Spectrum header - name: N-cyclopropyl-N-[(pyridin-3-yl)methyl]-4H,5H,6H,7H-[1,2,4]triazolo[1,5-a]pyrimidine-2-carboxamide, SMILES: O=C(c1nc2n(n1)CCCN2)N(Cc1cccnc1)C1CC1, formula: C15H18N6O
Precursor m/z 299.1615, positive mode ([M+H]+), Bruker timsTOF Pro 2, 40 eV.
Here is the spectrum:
216.1256 2
188.0942 3
169.0731 4
151.0622 100
123.0309 17
92.0504 38
